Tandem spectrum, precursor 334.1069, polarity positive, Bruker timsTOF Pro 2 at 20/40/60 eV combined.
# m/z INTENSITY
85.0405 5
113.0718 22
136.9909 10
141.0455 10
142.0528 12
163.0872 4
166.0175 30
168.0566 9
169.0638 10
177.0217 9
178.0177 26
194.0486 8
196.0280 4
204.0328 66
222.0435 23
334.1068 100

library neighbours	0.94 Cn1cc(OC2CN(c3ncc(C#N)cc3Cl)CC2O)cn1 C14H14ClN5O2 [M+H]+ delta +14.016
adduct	[M+H]+
formula	C15H16ClN5O2
rdbe	10
groups	alcohol, nitrile, pyridine, pyrrolidine, pyrazole, aryl chloride
smiles	CCn1cc(OC2CN(c3ncc(C#N)cc3Cl)CC2O)cn1
